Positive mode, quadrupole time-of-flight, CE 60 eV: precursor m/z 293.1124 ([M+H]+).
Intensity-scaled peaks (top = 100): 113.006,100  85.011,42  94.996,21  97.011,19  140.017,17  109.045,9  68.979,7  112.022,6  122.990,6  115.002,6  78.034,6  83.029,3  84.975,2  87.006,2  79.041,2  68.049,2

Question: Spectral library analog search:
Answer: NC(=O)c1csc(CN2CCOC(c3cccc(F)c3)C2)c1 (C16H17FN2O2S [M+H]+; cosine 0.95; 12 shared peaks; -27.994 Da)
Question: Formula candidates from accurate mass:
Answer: C17H21ClS (-0.4 ppm), C15H17FN2OS (+1.9 ppm), C12H15F3N2O3 (+5.6 ppm), C17H18ClFO (+7.2 ppm), C15H14F2N2O2 (+9.5 ppm); 39 CHNOPSFCl formulas within 10 ppm
Question: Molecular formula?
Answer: C15H17FN2OS
Question: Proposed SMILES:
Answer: NC(=O)c1csc(CN(CC)Cc2cccc(F)c2)c1
